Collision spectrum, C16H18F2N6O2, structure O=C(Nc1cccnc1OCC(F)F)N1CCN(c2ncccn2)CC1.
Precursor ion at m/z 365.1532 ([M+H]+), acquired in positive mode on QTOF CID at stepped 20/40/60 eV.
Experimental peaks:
191.093, Intensität 1000 = C9H11N4O+
165.114, Intensität 381 = C8H13N4+
149.083, Intensität 336 = C7H9N4+
148.087, Intensität 229 = C8H10N3+
122.072, Intensität 657 = C6H8N3+
95.061, Intensität 63 = C5H7N2+
80.050, Intensität 59 = C5H6N+
79.029, Intensität 58 = C4H3N2+
Ion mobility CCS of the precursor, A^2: 169.3
